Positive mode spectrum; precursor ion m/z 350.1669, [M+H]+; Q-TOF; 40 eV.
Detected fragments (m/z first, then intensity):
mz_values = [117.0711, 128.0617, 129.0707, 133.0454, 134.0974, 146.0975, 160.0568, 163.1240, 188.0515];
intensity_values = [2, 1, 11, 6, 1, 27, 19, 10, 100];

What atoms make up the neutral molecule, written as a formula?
C21H20FN3O
Annotation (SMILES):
NC1CN(C(=O)c2c[nH]cc2-c2ccc(F)cc2)CC1c1ccccc1
